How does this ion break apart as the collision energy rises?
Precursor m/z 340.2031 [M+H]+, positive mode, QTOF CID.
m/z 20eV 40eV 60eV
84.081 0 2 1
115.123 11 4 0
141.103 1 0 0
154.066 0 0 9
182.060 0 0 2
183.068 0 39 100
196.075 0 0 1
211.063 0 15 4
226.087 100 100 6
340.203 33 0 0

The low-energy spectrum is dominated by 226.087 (C14H12NO2+), the high-energy spectrum by 183.068 (C12H9NO+).
1. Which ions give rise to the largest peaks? 226.087 C14H12NO2+, 211.063 C13H9NO2+, 183.068 C12H9NO+, 115.123 C6H15N2+
2. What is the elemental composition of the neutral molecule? C20H25N3O2
3. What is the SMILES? CNCC1CCN(C(=O)c2ccccc2Nc2cccc(OC)c2)C1
